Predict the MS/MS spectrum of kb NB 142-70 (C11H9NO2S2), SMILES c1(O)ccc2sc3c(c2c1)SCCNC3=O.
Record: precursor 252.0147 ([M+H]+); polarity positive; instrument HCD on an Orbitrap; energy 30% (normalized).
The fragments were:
{46.0288 = 4 CH4NO+, 163.0210 = 3, 177.0006 = 4 C9H5O2S+, 180.9776 = 46 C8H5OS2+, 206.9932 = 99 C10H7OS2+, 208.9725 = 100 C9H5O2S2+, 234.0040 = 6 C11H8NOS2+, 252.0146 = 51 C11H10NO2S2+}
